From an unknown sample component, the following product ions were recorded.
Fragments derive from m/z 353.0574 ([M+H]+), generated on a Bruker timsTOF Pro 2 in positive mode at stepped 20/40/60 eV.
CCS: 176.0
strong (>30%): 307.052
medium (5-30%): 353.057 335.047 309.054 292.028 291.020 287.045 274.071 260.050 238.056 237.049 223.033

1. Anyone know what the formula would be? C16H11F3N2O2S
2. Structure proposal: Cc1ccc(-c2cc(C(F)(F)F)c(C#N)c(SCC(=O)O)n2)cc1
